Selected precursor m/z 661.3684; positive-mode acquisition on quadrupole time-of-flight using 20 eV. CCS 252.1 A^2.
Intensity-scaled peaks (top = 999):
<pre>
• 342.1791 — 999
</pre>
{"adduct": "[2M+Na]+", "formula": "C17H25N3O3", "fragments": "342.1791 C17H25N3NaO3+"}
